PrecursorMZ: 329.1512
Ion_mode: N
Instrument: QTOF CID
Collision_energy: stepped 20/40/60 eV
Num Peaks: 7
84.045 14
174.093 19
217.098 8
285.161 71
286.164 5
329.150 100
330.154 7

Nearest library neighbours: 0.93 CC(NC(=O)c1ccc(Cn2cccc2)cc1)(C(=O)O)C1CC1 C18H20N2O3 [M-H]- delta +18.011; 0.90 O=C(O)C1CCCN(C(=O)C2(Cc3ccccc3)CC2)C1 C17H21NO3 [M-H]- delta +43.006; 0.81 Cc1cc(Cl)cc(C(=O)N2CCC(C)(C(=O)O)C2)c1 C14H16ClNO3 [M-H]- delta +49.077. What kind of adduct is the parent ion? [M-H]-. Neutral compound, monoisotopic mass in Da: 330.1580. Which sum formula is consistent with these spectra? C18H22N2O4. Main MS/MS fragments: 285.161 C17H21N2O2-, 217.098 C12H13N2O2-, 174.093 C11H12NO-, 84.045 C4H6NO-. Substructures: carboxylic acid; amide; lactam; benzene ring; pyrrolidine. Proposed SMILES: CC1(C(=O)O)CCN(C(=O)c2ccc(CN3CCCC3=O)cc2)C1.
